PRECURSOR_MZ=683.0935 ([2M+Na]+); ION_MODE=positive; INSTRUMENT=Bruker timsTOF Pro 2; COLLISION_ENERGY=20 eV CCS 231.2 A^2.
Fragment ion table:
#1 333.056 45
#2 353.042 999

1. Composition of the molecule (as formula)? C15H11ClN4O3
2. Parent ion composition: C30H22Cl2N8NaO6+
